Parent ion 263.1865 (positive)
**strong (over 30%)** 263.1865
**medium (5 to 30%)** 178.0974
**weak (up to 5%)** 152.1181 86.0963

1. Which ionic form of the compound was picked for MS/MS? [M+H]+
2. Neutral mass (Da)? 262.1794
3. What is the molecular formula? C14H22N4O
4. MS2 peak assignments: 178.0974 C9H12N3O+
5. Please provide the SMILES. CC1CC(NC(=O)Nc2cnc(C(C)(C)C)nc2)C1
6. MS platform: Orbitrap ID-X
7. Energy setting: 15% (normalized)
